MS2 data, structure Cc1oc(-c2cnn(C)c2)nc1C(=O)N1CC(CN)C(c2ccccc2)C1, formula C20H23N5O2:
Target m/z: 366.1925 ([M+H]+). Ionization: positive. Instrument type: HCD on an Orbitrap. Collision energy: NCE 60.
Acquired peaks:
minor: 68.049,93.045,109.040,115.054,117.070,129.070,192.077,203.093 | moderate: 91.054,128.062,131.086,148.051,162.066,180.077 | major: 120.056
